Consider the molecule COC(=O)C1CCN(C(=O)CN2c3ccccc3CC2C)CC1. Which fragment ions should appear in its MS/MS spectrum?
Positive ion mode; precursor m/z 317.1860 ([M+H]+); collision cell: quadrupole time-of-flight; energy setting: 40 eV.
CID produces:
117.058[4.9]
118.066[9.9]
130.066[5.0]
131.073[11.3]
146.097[100.0]
